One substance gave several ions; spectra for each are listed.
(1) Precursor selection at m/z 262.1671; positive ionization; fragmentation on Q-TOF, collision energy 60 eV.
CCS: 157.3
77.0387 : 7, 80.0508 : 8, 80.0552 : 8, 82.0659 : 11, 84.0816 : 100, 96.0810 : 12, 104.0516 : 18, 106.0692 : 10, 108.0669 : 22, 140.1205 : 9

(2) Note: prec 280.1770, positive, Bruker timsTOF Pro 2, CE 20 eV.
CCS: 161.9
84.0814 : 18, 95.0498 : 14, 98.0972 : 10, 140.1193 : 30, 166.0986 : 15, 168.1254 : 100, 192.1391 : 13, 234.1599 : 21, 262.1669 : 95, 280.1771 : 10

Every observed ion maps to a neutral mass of 279.1704 from 262.1671 as [M+H-H2O]+, 279.1697 from 280.1770 as [M+H]+.
{"formula": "C13H21N5O2", "fragments": "from the [M+H]+ precursor, 262.1669 C13H20N5O+, 192.1391 C12H18NO+, 168.1254 C7H14N5+, 95.0498 C6H7O+, 84.0814 C5H10N+", "smiles": "N1(C(=O)CC2(O)CCC2)CCCCC1Cc1nn[nH]n1"}
